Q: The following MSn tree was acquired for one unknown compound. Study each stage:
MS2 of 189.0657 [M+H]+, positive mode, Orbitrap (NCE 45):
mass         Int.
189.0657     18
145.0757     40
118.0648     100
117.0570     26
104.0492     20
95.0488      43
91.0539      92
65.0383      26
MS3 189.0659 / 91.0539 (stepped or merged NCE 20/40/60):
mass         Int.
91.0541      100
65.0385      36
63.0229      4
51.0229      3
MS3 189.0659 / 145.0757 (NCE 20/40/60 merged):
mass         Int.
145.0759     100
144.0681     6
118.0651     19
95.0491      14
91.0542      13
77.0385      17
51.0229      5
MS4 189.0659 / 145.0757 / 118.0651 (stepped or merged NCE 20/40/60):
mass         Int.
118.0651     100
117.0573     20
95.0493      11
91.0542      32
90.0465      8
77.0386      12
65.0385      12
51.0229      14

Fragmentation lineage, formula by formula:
C10H9N2O2+, minus CO2 gives C9H9N2+, minus CHN gives C8H8N+
Question: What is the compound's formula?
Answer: C10H8N2O2
Question: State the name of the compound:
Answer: 4-(1H-Pyrazol-1-yl)benzoic acid
Question: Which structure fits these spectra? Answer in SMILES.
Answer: O=C(O)c1ccc(-n2cccn2)cc1
